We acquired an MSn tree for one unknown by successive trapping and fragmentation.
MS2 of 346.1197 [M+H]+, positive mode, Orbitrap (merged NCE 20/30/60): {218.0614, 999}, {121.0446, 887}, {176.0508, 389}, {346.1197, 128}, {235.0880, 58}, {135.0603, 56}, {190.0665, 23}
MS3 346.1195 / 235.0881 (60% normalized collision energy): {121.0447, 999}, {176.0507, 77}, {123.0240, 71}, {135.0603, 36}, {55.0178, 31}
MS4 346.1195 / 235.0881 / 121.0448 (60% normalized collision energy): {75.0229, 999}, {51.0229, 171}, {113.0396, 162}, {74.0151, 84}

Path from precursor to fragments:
C17H17FN3O4+, minus C5H5NO2 gives C12H12FN2O2+
Neutral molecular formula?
C17H16FN3O4
Annotated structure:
O=C1CCC(NC(=O)CCc2ncc(-c3ccc(F)cc3)o2)C(=O)N1
